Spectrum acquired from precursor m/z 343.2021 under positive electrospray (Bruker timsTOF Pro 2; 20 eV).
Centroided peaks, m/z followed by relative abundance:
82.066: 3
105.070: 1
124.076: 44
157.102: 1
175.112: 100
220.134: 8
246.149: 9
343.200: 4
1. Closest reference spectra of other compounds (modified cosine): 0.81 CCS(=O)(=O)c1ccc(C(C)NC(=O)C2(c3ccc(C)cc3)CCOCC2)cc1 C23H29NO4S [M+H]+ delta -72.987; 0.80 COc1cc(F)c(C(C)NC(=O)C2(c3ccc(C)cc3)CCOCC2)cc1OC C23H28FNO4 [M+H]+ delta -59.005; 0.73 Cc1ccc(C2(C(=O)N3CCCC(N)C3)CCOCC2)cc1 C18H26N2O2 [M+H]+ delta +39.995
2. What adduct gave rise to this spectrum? [M+H]+
3. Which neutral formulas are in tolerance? C20H26N2O3 (+1.4 ppm), C14H27N6O2P (+4.4 ppm), C20H29ClF2 (+6.5 ppm), C20H26F4 (-6.5 ppm), C13H31N2O6P (+8.3 ppm); 39 CHNOPSFCl formulas within 10 ppm
4. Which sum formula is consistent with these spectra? C20H26N2O3
5. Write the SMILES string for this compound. Cc1ccc(C2(C(=O)NC(C)c3c(C)noc3C)CCOCC2)cc1
